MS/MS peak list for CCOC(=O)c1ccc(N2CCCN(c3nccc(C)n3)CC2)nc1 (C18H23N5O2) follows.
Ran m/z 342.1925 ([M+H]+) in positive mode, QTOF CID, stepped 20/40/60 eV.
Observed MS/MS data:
No.,mz,int,assignment
1,342.1935,999,C18H24N5O2+
2,207.1139,175,C11H15N2O2+
3,205.0981,25,C11H13N2O2+
4,179.0827,259,C9H11N2O2+
5,177.0672,45,C9H9N2O2+
6,165.0672,46,C8H9N2O2+
7,151.0513,233,C7H7N2O2+
8,150.1036,231,C8H12N3+
9,148.0881,54,C8H10N3+
10,136.0883,35,C7H10N3+
11,133.0407,21,C7H5N2O+
12,122.0724,292,C6H8N3+
13,122.0247,23,C6H4NO2+
14,93.0461,40,C5H5N2+
CCS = 177.7
